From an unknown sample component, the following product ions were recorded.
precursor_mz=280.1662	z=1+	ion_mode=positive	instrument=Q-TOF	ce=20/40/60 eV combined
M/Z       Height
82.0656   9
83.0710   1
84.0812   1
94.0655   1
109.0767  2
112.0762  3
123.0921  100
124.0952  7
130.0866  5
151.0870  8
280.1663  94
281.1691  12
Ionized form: [M+H]+
Looking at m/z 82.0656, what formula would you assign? C5H8N+
Determine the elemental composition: C14H21N3O3
Ring/double-bond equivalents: 6
Contained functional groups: carboxylic acid; amide; piperidine; pyrazole
Canonical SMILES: Cc1nn(C)c(C)c1CC(=O)N1CCC(C(=O)O)CC1
